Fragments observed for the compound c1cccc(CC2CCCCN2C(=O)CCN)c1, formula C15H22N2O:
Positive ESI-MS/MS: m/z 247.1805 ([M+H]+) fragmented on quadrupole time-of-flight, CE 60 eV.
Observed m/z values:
84.0817  4 C5H10N+;
91.0548  100 C7H7+;
115.0548  37 C9H7+;
117.0705  31 C9H9+;
129.0698  3 C10H9+;
131.0862  2 C10H11+
